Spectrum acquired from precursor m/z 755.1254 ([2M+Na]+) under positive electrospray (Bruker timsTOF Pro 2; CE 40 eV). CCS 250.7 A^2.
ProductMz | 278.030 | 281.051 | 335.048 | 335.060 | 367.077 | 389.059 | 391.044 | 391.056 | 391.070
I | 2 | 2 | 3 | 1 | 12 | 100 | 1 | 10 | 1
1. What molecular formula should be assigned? C16H15FN2O5S
